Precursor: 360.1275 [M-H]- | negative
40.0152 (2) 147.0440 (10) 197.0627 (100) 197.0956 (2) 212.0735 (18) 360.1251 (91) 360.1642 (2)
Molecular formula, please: C19H23NO4S
Annotated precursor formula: C19H22NO4S-
Which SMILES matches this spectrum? CC(C)(C)c1ccc(S(=O)(=O)NC(Cc2ccccc2)C(=O)O)cc1
MS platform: Orbitrap ID-X
CE: NCE 20%
